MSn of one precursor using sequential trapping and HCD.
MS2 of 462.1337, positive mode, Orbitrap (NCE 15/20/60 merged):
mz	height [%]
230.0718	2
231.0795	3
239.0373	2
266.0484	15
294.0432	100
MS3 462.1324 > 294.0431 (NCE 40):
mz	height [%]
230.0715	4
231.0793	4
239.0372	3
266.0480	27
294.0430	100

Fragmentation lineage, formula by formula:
C24H21ClN5O3+ -(C8H12N2O2)-> C16H9ClN3O+
adduct: [M+H]+
formula: C24H20ClN5O3
smiles: COc1ccc(CNC(=O)c2cc(-c3cncc(Cl)c3)cnc2-c2ccccn2)nc1OC
